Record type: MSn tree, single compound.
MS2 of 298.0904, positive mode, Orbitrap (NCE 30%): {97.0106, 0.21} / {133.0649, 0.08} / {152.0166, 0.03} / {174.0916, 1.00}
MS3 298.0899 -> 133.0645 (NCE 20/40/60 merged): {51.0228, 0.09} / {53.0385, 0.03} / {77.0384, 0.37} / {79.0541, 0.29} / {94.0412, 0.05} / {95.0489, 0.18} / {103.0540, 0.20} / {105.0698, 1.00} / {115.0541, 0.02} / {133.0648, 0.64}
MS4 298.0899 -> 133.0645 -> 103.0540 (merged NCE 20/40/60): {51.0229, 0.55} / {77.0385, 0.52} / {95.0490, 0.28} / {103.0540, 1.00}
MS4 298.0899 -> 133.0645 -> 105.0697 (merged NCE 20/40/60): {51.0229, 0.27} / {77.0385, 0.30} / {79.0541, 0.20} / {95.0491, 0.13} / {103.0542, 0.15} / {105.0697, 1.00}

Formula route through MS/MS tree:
C17H16NO2S+ -(C8H7NOS)-> C9H9O+ -(CH2O)-> C8H7+
C17H16NO2S+ -(C8H7NOS)-> C9H9O+ -(CO)-> C8H9+
ADDUCT	[M+H-H2O]+
FORMULA	C17H17NO3S
SMILES	CC(O)(CNC(=O)Cc1ccsc1)c1cc2ccccc2o1
